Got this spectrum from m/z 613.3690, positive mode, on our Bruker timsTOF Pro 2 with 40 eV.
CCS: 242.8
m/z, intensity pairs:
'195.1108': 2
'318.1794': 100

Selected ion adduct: [2M+Na]+. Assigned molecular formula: C15H25N3O3. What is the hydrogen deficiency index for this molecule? 5. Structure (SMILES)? C#CC(NC(=O)N1CCCN(CCOC)C(=O)C1)C(C)C.
